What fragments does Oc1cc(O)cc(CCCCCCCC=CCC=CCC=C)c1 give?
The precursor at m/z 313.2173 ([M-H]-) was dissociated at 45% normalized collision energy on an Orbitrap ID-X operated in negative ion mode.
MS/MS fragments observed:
41.0030 93
81.0343 38 C5H5O-
122.0370 81 C7H6O2-
135.0450 100 C8H7O2-
149.0613 38 C9H9O2-
313.2157 46 C21H29O2-
